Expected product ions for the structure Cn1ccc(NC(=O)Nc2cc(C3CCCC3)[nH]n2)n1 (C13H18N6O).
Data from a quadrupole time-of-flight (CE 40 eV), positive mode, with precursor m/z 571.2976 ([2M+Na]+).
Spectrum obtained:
120.0571;2 = C6H6N3+|174.1036;6|175.0977;2 = C9H11N4+|297.1424;100 = C13H18N6NaO+
